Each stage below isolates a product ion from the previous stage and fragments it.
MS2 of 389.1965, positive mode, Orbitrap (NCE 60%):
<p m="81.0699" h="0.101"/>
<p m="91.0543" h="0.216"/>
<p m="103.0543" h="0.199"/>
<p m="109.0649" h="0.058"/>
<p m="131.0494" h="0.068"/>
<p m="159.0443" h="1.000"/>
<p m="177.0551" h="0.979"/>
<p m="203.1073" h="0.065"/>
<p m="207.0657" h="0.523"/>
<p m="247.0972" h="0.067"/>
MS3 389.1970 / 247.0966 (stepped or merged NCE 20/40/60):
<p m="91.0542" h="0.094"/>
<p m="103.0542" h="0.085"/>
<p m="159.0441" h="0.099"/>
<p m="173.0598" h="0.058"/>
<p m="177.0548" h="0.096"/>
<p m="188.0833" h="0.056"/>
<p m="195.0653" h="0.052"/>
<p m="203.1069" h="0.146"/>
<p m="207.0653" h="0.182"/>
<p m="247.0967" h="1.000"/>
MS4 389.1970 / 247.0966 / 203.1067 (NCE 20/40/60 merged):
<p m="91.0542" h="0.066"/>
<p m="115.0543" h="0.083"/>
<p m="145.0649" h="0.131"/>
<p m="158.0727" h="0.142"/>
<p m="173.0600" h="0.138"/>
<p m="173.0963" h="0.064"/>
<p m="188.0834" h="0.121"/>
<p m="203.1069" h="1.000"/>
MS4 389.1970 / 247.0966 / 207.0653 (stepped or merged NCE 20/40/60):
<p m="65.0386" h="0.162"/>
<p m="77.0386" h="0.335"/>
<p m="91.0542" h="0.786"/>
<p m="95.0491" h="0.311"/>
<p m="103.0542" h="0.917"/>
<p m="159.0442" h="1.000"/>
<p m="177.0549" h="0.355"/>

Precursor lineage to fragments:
C22H29O6+, minus C8H14O2 gives C14H15O4+, minus CO2 gives C13H15O2+
C22H29O6+, minus C8H14O2 gives C14H15O4+, minus C3H4 gives C11H11O4+
adduct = [M+H]+
formula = C22H28O6
name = Mycophenolic acid IV
smiles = COc1c(C)c2c(c(O)c1CC=C(C)CCC=C(C)CCC(=O)O)C(=O)OC2
